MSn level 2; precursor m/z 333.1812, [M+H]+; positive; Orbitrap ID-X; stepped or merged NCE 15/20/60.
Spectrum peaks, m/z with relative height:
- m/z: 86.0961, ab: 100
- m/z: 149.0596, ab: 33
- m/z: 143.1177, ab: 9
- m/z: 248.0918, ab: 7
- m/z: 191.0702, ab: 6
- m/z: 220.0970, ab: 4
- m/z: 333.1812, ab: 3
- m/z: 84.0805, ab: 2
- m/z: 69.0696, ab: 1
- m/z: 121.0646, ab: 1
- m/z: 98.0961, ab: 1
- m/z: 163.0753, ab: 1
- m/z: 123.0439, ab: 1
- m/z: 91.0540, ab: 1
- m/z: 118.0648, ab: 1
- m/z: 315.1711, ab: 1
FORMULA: C18H24N2O4
SMILES: O=C(CCc1ccc2c(c1)OCCO2)NCC(=O)N1CCCCC1
